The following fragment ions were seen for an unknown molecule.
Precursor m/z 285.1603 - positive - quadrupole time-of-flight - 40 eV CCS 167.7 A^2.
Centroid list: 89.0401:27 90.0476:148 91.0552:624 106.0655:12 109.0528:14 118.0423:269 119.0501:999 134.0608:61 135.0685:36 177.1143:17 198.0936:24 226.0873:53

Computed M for [M+H]+: 285.1603 - 1.0073 = 284.1530
Of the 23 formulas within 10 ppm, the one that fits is C17H20N2O2 (+1.9 ppm, RDBE 9).
Top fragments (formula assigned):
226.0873 C14H12NO2+, loss of C3H9N
135.0685 C8H9NO+, loss of C9H12NO
134.0608 C8H8NO+, loss of C9H13NO
119.0501 C8H7O+, loss of C9H14N2O
118.0423 C8H6O+, loss of C9H15N2O
91.0552 C7H7+, loss of C10H14N2O2; benzyl/tropylium
90.0476 C7H6+, loss of C10H15N2O2
Result: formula C17H20N2O2, SMILES c1ccc(C(=O)NC(C)C)cc1COc1ccc(C)nc1
